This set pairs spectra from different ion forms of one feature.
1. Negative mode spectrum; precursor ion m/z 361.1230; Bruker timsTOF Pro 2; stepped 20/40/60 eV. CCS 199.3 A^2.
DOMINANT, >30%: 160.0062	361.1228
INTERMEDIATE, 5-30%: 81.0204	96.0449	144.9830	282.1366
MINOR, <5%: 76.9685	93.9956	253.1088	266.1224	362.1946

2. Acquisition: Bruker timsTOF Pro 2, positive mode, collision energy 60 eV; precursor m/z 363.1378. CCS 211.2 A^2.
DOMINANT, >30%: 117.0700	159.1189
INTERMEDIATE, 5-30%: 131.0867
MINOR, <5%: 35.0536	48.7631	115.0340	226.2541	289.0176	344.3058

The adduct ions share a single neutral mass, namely 362.1303 from 361.1230 as [M-H]-; 362.1305 from 363.1378 as [M+H]+.
Q: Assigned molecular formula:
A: C18H22N2O4S
Q: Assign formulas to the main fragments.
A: from the [M-H]- precursor, 160.0062 C5H6NO3S-, 144.9830 C4H3NO3S-, 93.9956 CH4NO2S-, 76.9685 CHO2S-
Q: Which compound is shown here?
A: 5-(methylsulfamoyl)-N-[1-(5,6,7,8-tetrahydronaphthalen-2-yl)ethyl]furan-2-carboxamide
Q: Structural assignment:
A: CNS(=O)(=O)c1ccc(C(=O)NC(C)c2ccc3c(c2)CCCC3)o1
